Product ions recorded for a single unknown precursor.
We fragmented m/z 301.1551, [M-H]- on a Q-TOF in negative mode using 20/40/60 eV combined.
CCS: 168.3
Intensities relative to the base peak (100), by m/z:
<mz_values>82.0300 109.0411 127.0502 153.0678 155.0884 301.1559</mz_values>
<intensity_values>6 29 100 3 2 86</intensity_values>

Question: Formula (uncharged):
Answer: C17H22N2O3
Question: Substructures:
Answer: amide; lactam; alcohol; benzene ring; piperidine
Question: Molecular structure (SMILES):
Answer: O=C1CCC(C(=O)N2CCC(c3ccccc3CO)CC2)N1
